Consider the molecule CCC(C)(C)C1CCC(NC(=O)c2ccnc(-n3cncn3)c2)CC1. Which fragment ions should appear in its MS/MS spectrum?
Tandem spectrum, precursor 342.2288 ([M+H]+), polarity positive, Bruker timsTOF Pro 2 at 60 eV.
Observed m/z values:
ms2:
  - [78.0346, 195]
  - [81.0701, 26]
  - [91.0295, 50]
  - [93.0453, 87]
  - [118.0404, 117]
  - [119.0482, 151]
  - [120.0559, 85]
  - [121.0403, 966]
  - [136.0503, 24]
  - [139.0510, 47]
  - [146.0356, 111]
  - [146.0594, 86]
  - [163.0619, 999]
  - [315.2189, 70]
